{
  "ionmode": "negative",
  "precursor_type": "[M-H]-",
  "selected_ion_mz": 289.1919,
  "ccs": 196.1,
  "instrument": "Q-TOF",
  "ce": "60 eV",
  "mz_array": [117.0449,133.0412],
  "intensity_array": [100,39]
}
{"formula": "C17H26N2O2", "fragments": "133.0412 C7H5N2O-, 117.0449 C7H5N2-", "rdbe": "6", "smiles": "CCCNc1ccccc1NC(=O)C(C)C1CCOCC1"}
